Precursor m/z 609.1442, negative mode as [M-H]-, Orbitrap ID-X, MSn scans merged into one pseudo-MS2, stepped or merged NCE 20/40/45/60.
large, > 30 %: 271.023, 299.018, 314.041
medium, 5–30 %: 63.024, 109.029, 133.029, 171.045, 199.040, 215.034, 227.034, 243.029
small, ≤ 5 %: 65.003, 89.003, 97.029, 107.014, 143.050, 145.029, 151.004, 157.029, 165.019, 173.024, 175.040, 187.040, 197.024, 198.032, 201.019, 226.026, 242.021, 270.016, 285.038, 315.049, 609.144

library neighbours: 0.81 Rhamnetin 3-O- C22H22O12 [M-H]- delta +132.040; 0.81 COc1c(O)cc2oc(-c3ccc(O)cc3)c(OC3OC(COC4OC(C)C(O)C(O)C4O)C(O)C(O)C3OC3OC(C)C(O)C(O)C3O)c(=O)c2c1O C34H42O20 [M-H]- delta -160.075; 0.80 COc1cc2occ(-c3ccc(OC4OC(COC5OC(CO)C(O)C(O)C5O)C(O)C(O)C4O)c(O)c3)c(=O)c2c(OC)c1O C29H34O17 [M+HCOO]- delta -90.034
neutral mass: 610.1534
candidate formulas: C23H28FN8O7PS (-1.4 ppm), C27H30O16 (-3.1 ppm), C18H26F4N6O13 (+3.4 ppm); 510 CHNOPSFCl formulas within 5 ppm
formula: C27H30O16
groups: phenol, alcohol, methoxy, glycoside, benzene ring
smiles: COc1cc(O)c2c(=O)c(OC3OC(CO)C(O)C(O)C3OC3OCC(O)C(O)C3O)c(-c3ccc(O)c(O)c3)oc2c1
